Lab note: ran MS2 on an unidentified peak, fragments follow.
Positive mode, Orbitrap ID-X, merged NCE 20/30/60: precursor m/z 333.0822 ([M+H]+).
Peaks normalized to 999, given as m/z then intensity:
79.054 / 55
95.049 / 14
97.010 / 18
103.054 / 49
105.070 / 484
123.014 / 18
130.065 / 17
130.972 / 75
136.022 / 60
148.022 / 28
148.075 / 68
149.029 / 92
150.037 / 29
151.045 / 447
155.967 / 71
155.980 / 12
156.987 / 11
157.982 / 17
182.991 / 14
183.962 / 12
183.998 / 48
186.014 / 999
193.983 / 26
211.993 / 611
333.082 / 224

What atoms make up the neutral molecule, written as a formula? C17H17ClN2OS
Substructures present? amide; benzene ring; thiophene; aryl chloride
Predicted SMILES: CCn1c(C(=O)NCCc2ccccc2)cc2sc(Cl)cc21
